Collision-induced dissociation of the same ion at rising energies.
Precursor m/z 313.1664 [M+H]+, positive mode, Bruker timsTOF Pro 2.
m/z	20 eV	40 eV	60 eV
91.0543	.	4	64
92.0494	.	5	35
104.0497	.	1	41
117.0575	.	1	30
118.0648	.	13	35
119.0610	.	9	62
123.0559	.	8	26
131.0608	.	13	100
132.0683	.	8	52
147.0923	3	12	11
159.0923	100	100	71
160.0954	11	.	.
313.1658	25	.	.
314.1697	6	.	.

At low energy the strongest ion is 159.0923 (C10H11N2+), but at high energy 131.0608 (C8H7N2+) outgrows it.
Fragment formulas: 159.0923 C10H11N2+, 147.0923 C9H11N2+, 132.0683 C8H8N2+, 131.0608 C8H7N2+, 123.0559 C6H7N2O+, 119.0610 C7H7N2+, 104.0497 C7H6N+, 92.0494 C6H6N+
What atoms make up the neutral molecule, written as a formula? C17H20N4O2
Compound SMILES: CCn1c(CNc2ccc(OCCO)nc2)nc2ccccc21
